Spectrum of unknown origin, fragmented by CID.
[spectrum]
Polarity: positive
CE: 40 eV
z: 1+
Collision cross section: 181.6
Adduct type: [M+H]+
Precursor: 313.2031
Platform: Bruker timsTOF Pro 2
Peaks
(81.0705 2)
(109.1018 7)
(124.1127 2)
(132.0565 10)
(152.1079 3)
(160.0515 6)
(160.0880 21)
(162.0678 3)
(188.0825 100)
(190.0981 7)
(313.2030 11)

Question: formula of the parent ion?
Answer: C18H25N4O+
Question: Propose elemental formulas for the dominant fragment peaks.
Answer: 188.0825 C10H10N3O+, 160.0880 C9H10N3+, 132.0565 C7H6N3+
Question: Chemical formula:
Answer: C18H24N4O
Question: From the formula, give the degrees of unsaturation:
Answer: 9
Question: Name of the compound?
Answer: 2-{1-ethyl-6-methyl-1H-pyrazolo[3,4-b]pyridine-5-carbonyl}-2-azaspiro[4.4]nonane
Question: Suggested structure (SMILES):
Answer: CCn1ncc2cc(C(=O)N3CCC4(CCCC4)C3)c(C)nc21
